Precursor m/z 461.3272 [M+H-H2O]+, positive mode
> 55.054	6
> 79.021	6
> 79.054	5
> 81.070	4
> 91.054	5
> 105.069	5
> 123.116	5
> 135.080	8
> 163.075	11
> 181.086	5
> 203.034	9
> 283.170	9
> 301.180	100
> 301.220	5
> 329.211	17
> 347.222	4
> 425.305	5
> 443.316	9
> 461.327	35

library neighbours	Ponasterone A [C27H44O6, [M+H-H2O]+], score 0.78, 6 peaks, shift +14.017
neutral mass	478.3294
formula	C28H46O6
fragments	443.316 C28H43O4+, 329.211 C21H29O3+, 301.180 C19H25O3+, 283.170 C19H23O2+, 163.075 C10H11O2+
smiles	CC(C)C(C)CC(O)C(C)(O)C1CCC2(O)C3=CC(=O)C4CC(O)C(O)CC4(C)C3CCC12C
main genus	Polyporus
instrument	Orbitrap ID-X
collision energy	merged NCE 20/30/60
